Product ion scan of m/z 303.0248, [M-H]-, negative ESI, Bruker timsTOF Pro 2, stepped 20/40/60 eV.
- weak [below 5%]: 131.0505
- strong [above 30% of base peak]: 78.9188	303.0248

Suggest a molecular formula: C13H13BrN4. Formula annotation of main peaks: 78.9188 Br-. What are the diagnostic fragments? 78.9188 = bromide. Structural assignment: Brc1cncc(CNc2ncnc3c2CCC3)c1.
